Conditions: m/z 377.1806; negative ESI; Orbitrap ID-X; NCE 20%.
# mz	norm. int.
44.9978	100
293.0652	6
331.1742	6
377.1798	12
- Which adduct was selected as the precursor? [M+HCOO]-
- Assign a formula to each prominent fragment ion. 331.1742 C16H27O7-; 44.9978 CHO2-
- Which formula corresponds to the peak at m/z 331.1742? C16H27O7-
- Elemental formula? C16H28O7
- Assigned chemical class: Organic oxygen compounds > Organooxygen compounds
- Assigned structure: CC1(C)OC2(C)CCC1CC2OC1OC(CO)C(O)C(O)C1O
- What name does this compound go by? (1R,4S,6R)-1,3,3-Trimethyl-2-oxabicyclo[2.2.2]oct-6-yl beta-D-glucopyranoside
- List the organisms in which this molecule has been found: Atractylodes lancea, Atractylodes japonica and 2 more
